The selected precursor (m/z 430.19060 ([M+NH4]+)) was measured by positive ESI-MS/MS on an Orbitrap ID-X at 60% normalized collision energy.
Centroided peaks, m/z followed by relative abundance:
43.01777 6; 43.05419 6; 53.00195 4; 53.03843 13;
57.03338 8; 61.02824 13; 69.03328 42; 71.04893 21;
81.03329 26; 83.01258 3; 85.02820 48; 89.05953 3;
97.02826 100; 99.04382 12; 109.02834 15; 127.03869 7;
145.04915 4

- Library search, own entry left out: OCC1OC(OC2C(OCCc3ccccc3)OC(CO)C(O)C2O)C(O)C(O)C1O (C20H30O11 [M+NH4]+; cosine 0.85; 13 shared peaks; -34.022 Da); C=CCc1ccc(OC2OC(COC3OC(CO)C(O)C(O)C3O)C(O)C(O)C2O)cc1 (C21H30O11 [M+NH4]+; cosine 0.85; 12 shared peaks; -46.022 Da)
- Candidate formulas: C20H28O7S (+2.9 ppm), C16H28O12 (-3.2 ppm), C14H28ClF3N2O6 (-4.9 ppm); 80 CHNOPSFCl formulas within 5 ppm
- Formula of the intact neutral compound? C16H28O12
- Calculated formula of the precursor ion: C16H32NO12+
- Which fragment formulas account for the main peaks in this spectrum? 109.02834 C6H5O2+; 97.02826 C5H5O2+; 85.02820 C4H5O2+; 81.03329 C5H5O+; 71.04893 C4H7O+; 69.03328 C4H5O+; 61.02824 C2H5O2+; 53.03843 C4H5+
- Determine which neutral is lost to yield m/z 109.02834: C10H27NO10
- Functional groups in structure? ester; alcohol; glycoside
- Proposed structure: CC(C)C(=O)OC1C(O)C(CO)OC(OC2OC(CO)C(O)C(O)C2O)C1O
